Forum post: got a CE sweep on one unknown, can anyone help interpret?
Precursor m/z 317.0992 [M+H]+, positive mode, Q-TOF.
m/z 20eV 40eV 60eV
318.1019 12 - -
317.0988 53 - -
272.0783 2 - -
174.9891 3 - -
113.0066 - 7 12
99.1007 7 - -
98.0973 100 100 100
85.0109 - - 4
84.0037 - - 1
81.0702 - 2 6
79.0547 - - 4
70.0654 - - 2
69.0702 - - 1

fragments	98.0973 C6H12N+
formula	C13H20N2O3S2
smiles	CS(=O)(=O)c1ccc(CNC(=O)C2CCCCCN2)s1
